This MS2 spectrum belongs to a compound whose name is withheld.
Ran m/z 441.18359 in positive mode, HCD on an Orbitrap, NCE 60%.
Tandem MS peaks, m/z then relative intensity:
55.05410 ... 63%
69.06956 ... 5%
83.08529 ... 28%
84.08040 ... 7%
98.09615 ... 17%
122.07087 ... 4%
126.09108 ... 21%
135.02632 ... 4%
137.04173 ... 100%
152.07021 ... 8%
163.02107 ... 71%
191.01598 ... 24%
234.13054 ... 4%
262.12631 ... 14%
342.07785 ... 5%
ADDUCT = [M+H]+
NEUTRAL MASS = 440.1770
PRECURSOR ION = C24H29N2O4S+
FRAGMENTS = 191.01598 C10H7O2S+, 163.02107 C9H7OS+, 137.04173 C8H9S+, 83.08529 C6H11+, 55.05410 C4H7+
DIAGNOSTIC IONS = 84.08040 = tetrahydropyridinium (piperidine type)
FORMULA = C24H28N2O4S
RDBE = 12
GROUPS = amide, benzene ring, piperidine, thiophene
SMILES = CC1CCN(C(=O)c2cc3c(s2)CCC(C(=O)Nc2ccc4c(c2)OCCO4)C3)CC1
